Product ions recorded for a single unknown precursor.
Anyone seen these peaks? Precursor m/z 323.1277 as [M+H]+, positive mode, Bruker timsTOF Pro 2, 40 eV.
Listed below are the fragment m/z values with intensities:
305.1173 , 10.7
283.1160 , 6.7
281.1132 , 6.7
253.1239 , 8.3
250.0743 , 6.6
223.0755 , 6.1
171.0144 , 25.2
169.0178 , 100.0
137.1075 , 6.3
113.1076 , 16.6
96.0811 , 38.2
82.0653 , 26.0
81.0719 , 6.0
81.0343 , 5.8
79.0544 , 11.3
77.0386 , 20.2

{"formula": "C15H19ClN4O2", "smiles": "c1(Cl)c(C2CC2)n[nH]c1C(=O)N1C2CCC1CN(C)C(=O)C2"}
